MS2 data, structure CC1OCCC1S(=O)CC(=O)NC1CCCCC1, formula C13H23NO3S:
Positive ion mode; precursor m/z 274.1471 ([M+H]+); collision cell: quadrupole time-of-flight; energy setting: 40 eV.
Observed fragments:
67.0536 207
81.0701 21
82.0771 93
83.0487 35
83.0853 999
85.0648 355
89.0401 26
89.0428 22
90.0000 25
95.0865 23
108.0118 605
126.0922 54
141.1147 79
190.0909 162
Collision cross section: 163.7
